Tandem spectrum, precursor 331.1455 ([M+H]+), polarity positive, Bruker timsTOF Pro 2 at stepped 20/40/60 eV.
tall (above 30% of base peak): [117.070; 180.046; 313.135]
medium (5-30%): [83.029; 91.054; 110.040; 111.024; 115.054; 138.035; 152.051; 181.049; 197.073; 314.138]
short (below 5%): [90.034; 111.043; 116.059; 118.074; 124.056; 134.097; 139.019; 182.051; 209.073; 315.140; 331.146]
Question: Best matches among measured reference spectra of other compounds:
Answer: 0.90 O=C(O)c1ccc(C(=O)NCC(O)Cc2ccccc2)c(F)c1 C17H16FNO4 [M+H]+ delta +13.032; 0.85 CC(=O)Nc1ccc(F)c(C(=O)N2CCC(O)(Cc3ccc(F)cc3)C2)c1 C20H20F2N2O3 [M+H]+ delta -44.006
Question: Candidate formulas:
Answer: C18H19FN2O3 (+0.8 ppm), C15H23ClF4O (+2.6 ppm), C12H20FN6O2P (+3.9 ppm), C13H19F5N2O2 (+4.7 ppm); 58 CHNOPSFCl formulas within 10 ppm
Question: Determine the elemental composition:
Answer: C18H19FN2O3
Question: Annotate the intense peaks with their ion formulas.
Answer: 313.135 C18H18FN2O2+, 180.046 C9H7FNO2+, 117.070 C9H9+, 115.054 C9H7+, 110.040 C6H5FN+
Question: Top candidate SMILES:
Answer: CC(=O)Nc1ccc(F)c(C(=O)NCC(O)Cc2ccccc2)c1
